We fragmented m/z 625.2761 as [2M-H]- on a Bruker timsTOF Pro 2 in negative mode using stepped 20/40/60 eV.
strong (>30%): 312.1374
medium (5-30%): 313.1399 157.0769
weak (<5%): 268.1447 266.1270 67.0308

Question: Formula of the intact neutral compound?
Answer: C17H19N3O3
Question: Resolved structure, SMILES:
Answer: O=C(O)C1CCCCN1C(=O)c1ccc(Cn2ccnc2)cc1
